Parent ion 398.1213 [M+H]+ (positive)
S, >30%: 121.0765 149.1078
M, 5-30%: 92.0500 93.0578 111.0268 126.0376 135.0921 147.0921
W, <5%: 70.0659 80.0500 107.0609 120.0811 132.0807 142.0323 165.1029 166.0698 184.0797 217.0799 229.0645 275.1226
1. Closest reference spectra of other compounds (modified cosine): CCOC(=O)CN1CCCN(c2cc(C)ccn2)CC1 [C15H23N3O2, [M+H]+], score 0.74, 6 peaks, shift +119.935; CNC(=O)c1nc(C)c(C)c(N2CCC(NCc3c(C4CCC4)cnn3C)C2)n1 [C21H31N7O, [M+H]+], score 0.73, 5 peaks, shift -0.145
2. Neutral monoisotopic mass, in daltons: 397.1130
3. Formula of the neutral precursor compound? C17H23N3O4S2
4. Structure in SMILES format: CC(=O)NC(C)c1ccc(S(=O)(=O)N(CCCO)Cc2ccccn2)s1
5. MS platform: Bruker timsTOF Pro 2
6. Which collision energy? 40 eV
7. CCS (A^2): 181.6
